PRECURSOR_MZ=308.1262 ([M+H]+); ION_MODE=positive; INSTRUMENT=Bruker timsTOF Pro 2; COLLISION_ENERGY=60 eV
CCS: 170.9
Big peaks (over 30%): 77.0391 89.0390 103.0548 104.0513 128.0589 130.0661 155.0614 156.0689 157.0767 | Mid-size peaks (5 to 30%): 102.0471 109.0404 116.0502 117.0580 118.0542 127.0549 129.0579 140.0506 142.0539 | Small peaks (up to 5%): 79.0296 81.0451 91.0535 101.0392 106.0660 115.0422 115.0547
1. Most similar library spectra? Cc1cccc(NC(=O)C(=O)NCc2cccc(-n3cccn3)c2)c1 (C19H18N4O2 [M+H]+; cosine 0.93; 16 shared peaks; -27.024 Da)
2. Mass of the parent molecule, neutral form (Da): 307.1182
3. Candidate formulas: C15H13N7O (+2.5 ppm), C15H21N3S2 (+4.0 ppm), C6H20Cl2FN9 (-4.4 ppm), C12H19F2N3O2S (+7.6 ppm), C14H20F3NOS (-9.3 ppm); 40 CHNOPSFCl formulas within 10 ppm
4. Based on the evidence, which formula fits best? C15H13N7O
5. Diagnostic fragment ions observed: 91.0535 = benzyl/tropylium, 77.0391 = phenyl
6. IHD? 13
7. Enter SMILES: Cn1ncc2c(=O)n(Cc3cccc(-n4cccn4)c3)nnc21
